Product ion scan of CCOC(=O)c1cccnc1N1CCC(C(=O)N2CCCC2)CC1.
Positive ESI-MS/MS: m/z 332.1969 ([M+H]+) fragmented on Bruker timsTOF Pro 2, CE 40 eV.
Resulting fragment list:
Major: 133.0401 / 166.1232 / 187.0870 / 215.0819
Moderate: 98.0609 / 121.0402 / 159.0560 / 169.0765 / 179.0818 / 185.0714 / 197.0716 / 205.0978 / 233.0926 / 233.1286 / 261.1240
Minor: 286.1557
